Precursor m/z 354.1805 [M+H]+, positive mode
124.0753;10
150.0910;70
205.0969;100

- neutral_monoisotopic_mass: 353.1739
- Possible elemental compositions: C20H23N3O3 (-2.0 ppm), C10H24ClF4N7 (+4.1 ppm), C15H26F3N3OS (-4.7 ppm); 25 CHNOPSFCl formulas within 5 ppm
- Which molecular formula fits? C20H23N3O3
- Can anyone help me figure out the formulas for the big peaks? 205.0969 C11H13N2O2+, 150.0910 C9H12NO+
- Structure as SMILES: COc1ccc(C)cc1N1CC(C(=O)NCc2cccc(C)n2)CC1=O
- Instrument: Orbitrap ID-X
- CE: 30% (normalized)
